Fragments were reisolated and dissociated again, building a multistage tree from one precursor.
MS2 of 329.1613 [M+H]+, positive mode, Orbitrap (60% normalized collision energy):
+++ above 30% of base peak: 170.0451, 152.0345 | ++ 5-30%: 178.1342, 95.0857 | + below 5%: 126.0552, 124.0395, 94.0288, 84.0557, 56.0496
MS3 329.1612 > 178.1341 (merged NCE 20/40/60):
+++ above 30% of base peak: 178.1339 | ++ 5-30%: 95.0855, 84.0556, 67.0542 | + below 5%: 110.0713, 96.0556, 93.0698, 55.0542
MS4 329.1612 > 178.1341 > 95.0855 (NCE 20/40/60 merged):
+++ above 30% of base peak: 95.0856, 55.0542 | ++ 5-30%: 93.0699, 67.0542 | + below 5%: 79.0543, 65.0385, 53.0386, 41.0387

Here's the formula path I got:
C17H21N4O3+ -(C7H5NO3)-> C10H16N3+ -(C3H5N3)-> C7H11+
Formula: C17H20N4O3
Smiles: c1(=O)[nH]ccc(OC)c1C(=O)Nc1cc(C2CC3CCC2C3)[nH]n1
